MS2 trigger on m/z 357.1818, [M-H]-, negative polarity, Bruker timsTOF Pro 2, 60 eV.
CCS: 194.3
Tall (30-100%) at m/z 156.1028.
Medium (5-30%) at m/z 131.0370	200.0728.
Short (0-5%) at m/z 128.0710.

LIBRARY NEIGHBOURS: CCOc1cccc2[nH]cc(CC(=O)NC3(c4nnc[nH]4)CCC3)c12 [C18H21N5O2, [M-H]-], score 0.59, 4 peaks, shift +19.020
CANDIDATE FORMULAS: C20H26N2O4 (-0.5 ppm), C13H23F5N6 (-3.8 ppm), C10H28Cl2N10 (+4.3 ppm), C20H29ClF2O (+4.4 ppm); 55 CHNOPSFCl formulas within 10 ppm
FORMULA: C20H26N2O4
PRECURSOR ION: C20H25N2O4-
GROUPS: carboxylic acid; amide; lactam; benzene ring; piperidine
SMILES: O=C(O)CCC1CCCN(C(=O)Cc2ccc(N3CCCC3=O)cc2)C1
